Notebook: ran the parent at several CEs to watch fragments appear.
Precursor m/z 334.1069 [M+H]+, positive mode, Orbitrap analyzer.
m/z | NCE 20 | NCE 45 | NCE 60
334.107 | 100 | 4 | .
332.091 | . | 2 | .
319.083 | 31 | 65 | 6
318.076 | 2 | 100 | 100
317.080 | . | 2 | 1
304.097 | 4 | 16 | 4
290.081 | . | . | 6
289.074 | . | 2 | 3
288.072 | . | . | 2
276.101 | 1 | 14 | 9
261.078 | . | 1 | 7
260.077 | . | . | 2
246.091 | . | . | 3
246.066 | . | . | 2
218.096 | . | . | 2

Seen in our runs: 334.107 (C20H16NO4+) tops the low-energy scan, 318.076 (C19H12NO4+) tops the high-energy scan.
{"fragments": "319.083 C19H13NO4+, 318.076 C19H12NO4+, 304.097 C19H14NO3+, 276.101 C18H14NO2+", "formula": "C20H15NO4", "np_class": "Alkaloids; Tyrosine alkaloids; Isoquinoline alkaloids", "smiles": "CN1Cc2c(ccc3c2OCO3)-c2ccc3cc4c(cc3c21)OCO4", "name": "Dihydrosanguinarine"}
